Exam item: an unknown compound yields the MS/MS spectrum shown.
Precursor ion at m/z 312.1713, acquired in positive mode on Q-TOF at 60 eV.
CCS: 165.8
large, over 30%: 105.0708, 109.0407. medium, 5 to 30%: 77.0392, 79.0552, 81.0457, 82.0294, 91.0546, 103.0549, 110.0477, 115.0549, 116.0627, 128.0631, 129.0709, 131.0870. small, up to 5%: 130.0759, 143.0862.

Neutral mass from [M+H]+: 312.1713 - 1.0073 = 311.1640 Da.
Taking C18H21N3O2 from the 26 candidates at 10 ppm (+2.1 ppm error, RDBE 10).
Fragment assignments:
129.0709 C10H9+, loss of C8H13N3O2
116.0627 C9H8+, loss of C9H14N3O2
115.0549 C9H7+, loss of C9H15N3O2
109.0407 C5H5N2O+, loss of C13H17NO
105.0708 C8H9+, loss of C10H13N3O2
103.0549 C8H7+, loss of C10H15N3O2
91.0546 C7H7+, loss of C11H15N3O2; benzyl/tropylium
79.0552 C6H7+, loss of C12H15N3O2
77.0392 C6H5+, loss of C12H17N3O2; phenyl
Q: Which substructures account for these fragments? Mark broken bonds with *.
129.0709 *CC(*)Cc1ccc(C)cc1
116.0627 *C(*)Cc1ccc(C)cc1
115.0549 *C(*)Cc1ccc(C)cc1
109.0407 *c1ccnc(OC)n1
Assigned: 2-methoxy-4-{2-[(4-methylphenyl)methyl]pyrrolidine-1-carbonyl}pyrimidine / C18H21N3O2 / COc1nccc(C(=O)N2CCCC2Cc2ccc(C)cc2)n1
